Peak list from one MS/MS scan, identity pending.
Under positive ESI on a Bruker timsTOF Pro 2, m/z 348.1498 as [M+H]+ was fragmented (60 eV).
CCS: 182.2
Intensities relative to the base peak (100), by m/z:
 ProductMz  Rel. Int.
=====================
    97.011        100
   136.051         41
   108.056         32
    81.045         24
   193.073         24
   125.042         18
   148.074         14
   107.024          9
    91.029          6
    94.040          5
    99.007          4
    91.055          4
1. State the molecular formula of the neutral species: C16H21N5O2S
2. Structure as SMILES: CC(Cc1ccsc1)N(C)Cc1nc2c(=O)n(C)c(=O)n(C)c2[nH]1
